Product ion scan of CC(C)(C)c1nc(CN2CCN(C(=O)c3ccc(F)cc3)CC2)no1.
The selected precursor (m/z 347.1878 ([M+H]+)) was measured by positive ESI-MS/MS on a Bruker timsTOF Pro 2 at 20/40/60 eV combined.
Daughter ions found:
# +++ (30-100%)
123.0251 [C7H4FO+], 221.1095 [C12H14FN2O+]
# ++ (5-30%)
95.0299 [C6H4F+], 166.0671 [C9H9FNO+], 347.1885 [C18H24FN4O2+]
# + (0-5%)
192.0822 [C11H11FNO+]
